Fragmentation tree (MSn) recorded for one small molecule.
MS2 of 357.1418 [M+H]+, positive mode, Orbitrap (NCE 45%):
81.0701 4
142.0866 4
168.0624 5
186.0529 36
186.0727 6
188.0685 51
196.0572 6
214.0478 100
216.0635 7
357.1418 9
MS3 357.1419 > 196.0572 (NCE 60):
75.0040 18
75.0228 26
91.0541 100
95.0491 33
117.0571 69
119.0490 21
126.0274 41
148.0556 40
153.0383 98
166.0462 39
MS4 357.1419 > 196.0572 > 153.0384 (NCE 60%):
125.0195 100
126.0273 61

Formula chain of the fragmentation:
C17H20F3N2O3+ -(C7H12FNO2)-> C10H8F2NO+ -(C2H3O)-> C8H5F2N+
{"formula": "C17H19F3N2O3", "smiles": "O=C(O)CC1CCCN(C(=O)c2cc(C3CC3)nc(C(F)(F)F)c2)C1", "name": "2-{1-[2-cyclopropyl-6-(trifluoromethyl)pyridine-4-carbonyl]piperidin-3-yl}acetic acid"}
